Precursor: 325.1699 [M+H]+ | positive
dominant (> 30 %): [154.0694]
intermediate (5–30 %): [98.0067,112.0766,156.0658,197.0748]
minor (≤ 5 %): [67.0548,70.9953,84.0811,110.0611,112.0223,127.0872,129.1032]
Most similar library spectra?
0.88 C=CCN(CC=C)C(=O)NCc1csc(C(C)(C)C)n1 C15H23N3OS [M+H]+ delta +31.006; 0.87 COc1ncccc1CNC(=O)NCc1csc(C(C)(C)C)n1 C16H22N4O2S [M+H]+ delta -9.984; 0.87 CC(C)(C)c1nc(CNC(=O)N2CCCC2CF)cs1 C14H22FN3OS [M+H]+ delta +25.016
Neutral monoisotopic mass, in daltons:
324.1620
Which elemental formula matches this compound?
C15H24N4O2S
Which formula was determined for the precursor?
C15H25N4O2S+
Annotated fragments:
154.0694 C8H12NS+, 112.0766 C6H10NO+, 98.0067 C4H4NS+
Mass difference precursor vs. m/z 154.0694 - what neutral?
C7H13N3O2
Informative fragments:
84.0811 = tetrahydropyridinium (piperidine type)
Proposed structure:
NC(=O)C1CCN(C(=O)NCc2csc(C(C)(C)C)n2)CC1
Which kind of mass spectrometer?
Bruker timsTOF Pro 2
Which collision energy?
40 eV
Collision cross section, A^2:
176.5
